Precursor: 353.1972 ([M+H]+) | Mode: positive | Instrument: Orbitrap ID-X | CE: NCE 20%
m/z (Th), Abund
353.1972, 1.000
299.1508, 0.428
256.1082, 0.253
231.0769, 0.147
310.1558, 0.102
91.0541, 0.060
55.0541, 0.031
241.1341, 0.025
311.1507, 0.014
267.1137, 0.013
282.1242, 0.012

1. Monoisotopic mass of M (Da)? 352.1899
2. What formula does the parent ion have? C20H25N4O2+
3. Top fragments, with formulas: 310.1558 C18H20N3O2+; 299.1508 C16H19N4O2+; 256.1082 C14H14N3O2+; 91.0541 C7H7+; 55.0541 C4H7+
4. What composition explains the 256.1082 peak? C14H14N3O2+
5. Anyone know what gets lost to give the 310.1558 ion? C2H5N
6. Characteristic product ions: 91.0541 = benzyl/tropylium
7. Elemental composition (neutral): C20H24N4O2
8. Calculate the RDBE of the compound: 11
9. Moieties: amide; tertiary amine; benzene ring; piperazine
10. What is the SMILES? O=C(c1cnc(OCc2ccccc2)cn1)N1CCN(CC2CC2)CC1
